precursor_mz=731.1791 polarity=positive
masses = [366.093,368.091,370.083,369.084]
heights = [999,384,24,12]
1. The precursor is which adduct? [2M+H]+
2. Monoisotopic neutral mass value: 365.0852
3. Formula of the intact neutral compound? C18H20ClNO3S
4. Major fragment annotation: 366.093 C18H21ClNO3S+
5. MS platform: Bruker timsTOF Pro 2
6. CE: 20 eV
7. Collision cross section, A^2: 252.8
